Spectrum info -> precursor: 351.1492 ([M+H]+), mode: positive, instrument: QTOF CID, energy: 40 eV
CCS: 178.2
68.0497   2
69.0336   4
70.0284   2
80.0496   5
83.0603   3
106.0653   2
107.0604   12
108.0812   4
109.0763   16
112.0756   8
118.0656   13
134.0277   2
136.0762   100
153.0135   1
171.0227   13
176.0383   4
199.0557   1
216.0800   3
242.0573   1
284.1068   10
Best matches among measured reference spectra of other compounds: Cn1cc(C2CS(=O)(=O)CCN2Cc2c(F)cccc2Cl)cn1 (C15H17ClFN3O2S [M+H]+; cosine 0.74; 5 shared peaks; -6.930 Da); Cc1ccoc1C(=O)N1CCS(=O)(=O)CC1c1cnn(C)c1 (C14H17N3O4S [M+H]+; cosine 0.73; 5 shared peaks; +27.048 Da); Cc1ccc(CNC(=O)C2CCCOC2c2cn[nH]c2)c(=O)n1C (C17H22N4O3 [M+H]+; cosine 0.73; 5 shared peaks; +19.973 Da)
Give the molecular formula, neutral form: C16H22N4O3S
Please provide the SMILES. Cn1cc(C2CS(=O)(=O)CCN2C(=O)CCCn2cccc2)cn1
